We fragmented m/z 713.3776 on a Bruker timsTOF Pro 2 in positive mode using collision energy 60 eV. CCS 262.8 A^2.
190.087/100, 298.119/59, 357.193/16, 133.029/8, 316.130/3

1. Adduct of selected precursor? [2M+H]+
2. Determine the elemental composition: C19H24N4O3
3. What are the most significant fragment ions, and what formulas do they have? 357.193 C19H25N4O3+, 298.119 C16H16N3O3+, 190.087 C11H12NO2+, 133.029 C8H5O2+
4. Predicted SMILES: CCN(C)C(=O)c1cccc(C(=O)N2CCC(c3nc(C)no3)CC2)c1
